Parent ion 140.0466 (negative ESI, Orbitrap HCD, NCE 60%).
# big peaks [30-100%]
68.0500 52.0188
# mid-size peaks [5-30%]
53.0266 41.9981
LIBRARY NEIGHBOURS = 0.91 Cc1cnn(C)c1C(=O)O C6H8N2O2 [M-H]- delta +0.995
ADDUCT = [M-H]-
CANDIDATE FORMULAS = C5H7N3O2 (+0.4 ppm)
FORMULA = C5H7N3O2
PRECURSOR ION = C5H6N3O2-
GROUPS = carboxylic acid
SMILES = c1(C(=O)O)c(C)nnn1C
NAME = 1,4-dimethyl-1-1,2,3-triazole-5-carboxylic acid
